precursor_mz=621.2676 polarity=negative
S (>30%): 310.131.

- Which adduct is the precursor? [2M-H]-
- What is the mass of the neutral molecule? 311.1382
- Molecular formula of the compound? C16H17N5O2
- Determine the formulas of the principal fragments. 310.131 C16H16N5O2-
- MS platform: Bruker timsTOF Pro 2
- CE: 20 eV
- CCS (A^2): 234.3
